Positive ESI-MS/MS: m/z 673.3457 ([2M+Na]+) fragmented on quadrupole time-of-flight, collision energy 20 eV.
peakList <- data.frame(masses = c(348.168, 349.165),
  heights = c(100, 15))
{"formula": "C19H23N3O2"}
